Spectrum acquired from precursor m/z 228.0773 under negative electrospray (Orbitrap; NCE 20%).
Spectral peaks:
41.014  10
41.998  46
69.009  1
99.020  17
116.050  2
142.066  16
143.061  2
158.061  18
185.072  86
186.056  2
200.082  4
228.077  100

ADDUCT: [M-H]-
FORMULA: C12H11N3O2
CLASS: Indoles and derivatives / Indoles
SMILES: NC1=NC(=O)C(Cc2c[nH]c3ccccc23)O1
NAME: (5R)-2-imino-5-(1H-indol-3-ylmethyl)-5H-1,3-oxazol-4-ol
